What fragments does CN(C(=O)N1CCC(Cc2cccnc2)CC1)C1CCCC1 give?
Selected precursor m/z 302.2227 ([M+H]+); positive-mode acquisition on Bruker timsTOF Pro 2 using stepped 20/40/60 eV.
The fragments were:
strong (>30%): 203.1194
medium (5-30%): 92.0500 302.2232 146.0972 234.1606 132.0813 118.0657 160.1130
Ion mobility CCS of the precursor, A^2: 179.1
